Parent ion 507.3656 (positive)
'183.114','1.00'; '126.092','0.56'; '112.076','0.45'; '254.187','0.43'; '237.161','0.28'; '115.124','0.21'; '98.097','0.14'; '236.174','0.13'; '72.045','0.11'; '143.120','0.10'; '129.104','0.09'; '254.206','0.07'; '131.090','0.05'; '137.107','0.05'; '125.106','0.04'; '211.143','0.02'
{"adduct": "[2M+H]+", "neutral_mass": "253.1790", "formula": "C13H23N3O2", "fragments": "254.187 C13H24N3O2+, 237.161 C13H21N2O2+, 183.114 C9H15N2O2+, 126.092 C7H12NO+, 112.076 C6H10NO+", "smiles": "CC1CC(=O)NC(C(=O)N2CCNC(C)(C)C2)C1", "name": "(4S,6S)-6-(3,3-dimethylpiperazine-1-carbonyl)-4-methylpiperidin-2-one", "instrument": "Bruker timsTOF Pro 2", "collision_energy": "60 eV", "ccs": "225.8"}
